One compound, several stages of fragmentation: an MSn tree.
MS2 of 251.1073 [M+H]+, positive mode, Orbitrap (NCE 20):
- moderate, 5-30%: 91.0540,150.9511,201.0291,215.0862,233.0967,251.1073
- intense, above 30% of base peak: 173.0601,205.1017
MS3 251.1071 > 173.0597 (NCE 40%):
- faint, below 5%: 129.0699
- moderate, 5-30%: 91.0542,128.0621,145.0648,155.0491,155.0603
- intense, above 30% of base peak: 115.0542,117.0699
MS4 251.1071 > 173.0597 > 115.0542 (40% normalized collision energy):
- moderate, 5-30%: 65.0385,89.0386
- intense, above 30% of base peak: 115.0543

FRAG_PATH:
C17H15O2+ -(C6H6)-> C11H9O2+ -(C2H2O2)-> C9H7+
1. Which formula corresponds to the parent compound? C17H14O2
2. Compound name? Ralfuranone L
3. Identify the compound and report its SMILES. O=C1OCC(c2ccccc2)=C1Cc1ccccc1
